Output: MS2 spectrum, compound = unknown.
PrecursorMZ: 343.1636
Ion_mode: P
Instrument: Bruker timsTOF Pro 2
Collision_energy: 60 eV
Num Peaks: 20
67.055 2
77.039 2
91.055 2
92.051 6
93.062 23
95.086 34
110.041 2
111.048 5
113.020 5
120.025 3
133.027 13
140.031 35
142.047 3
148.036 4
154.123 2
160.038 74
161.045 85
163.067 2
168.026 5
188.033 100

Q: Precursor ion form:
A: [M+H]+
Q: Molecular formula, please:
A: C17H21F3N2O2
Q: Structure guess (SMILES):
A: n1ccc(C(F)(F)F)c(CC(=O)N2CCOC3(CCCCC3)C2)c1
Q: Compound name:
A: 1-{1-oxa-4-azaspiro[5.5]undecan-4-yl}-2-[4-(trifluoromethyl)pyridin-3-yl]ethan-1-one
